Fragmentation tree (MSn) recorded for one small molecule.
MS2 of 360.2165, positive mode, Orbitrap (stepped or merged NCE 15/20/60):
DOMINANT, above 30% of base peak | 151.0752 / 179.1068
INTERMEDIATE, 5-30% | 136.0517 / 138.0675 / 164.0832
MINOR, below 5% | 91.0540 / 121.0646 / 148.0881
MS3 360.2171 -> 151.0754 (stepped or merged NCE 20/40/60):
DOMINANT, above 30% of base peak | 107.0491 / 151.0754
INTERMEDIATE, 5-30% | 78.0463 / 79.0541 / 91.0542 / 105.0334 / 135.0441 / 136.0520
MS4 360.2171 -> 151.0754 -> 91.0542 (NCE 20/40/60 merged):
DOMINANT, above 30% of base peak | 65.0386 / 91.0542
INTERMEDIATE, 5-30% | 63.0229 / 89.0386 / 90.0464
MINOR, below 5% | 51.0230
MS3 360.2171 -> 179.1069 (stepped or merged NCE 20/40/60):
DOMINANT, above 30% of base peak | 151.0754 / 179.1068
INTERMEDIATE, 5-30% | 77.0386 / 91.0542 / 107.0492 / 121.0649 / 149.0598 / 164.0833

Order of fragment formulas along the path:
C21H30NO4+ -(C12H19NO2)-> C9H11O2+ -(C2H4O2)-> C7H7+
C21H30NO4+ -(C10H15NO2)-> C11H15O2+
Which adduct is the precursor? [M+NH4]+. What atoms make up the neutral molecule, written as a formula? C21H26O4. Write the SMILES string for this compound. C=CCc1ccc(OC(C)Cc2ccc(OC)c(OC)c2)c(OC)c1.
